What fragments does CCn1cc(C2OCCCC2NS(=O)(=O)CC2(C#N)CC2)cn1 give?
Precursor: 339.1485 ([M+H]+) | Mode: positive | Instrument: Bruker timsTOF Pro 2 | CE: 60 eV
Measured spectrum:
mz,intensity,formula
125.072,100,C6H9N2O+
109.077,71,C6H9N2+
97.076,61,C5H9N2+
97.041,53,C4H5N2O+
81.045,50,C4H5N2+
98.061,47,C5H8NO+
69.045,44,C3H5N2+
80.050,39,C5H6N+
Collision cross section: 175.1
